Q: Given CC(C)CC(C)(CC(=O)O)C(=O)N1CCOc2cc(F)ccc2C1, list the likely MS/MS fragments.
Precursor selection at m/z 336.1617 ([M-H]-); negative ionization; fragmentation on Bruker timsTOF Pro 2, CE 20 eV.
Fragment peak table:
#1 picco 166.067 int. 19 = C9H9FNO-
#2 picco 168.140 int. 5 = C10H18NO-
#3 picco 194.119 int. 11 = C11H16NO2-
#4 picco 212.129 int. 100 = C11H18NO3-
#5 picco 336.164 int. 6 = C18H23FNO4-
